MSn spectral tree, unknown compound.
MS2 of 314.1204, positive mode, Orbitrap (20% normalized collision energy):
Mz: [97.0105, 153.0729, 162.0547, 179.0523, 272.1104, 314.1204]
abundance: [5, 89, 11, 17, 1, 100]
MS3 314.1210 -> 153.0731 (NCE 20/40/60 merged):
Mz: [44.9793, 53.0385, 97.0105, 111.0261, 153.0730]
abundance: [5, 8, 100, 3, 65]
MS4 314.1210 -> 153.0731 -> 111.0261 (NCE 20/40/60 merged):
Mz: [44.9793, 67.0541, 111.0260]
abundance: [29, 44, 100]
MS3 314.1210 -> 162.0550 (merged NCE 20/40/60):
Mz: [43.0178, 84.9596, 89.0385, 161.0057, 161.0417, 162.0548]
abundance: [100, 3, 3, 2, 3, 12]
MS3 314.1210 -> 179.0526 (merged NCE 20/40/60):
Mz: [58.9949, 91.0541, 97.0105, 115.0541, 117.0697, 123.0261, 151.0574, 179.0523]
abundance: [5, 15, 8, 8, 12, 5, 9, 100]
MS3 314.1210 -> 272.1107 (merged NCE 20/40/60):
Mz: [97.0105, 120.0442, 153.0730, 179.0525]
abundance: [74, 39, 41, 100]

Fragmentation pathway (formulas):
C18H20NO2S+ -(C9H7NO2)-> C9H13S+ -(C3H6)-> C6H7S+
C18H20NO2S+ -(C9H12S)-> C9H8NO2+
C18H20NO2S+ -(C8H9NO)-> C10H11OS+
C18H20NO2S+ -(C2H2O)-> C16H18NOS+
{"adduct": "[M+H]+", "formula": "C18H19NO2S", "smiles": "CC(=O)c1cccc(NC(=O)c2csc3c2CCC(C)C3)c1"}
